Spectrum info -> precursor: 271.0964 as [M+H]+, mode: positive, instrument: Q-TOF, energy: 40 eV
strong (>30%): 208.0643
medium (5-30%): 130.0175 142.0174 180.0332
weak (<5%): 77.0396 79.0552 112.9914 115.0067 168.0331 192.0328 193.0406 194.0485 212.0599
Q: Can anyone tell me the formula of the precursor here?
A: C11H16ClN4O2+
Q: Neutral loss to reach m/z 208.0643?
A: CH5NO2
Q: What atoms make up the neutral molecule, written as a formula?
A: C11H15ClN4O2
Q: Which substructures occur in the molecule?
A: amide, alcohol, piperidine, pyrimidine, aryl chloride
Q: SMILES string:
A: NC(=O)CC1(O)CCCN(c2ncc(Cl)cn2)C1
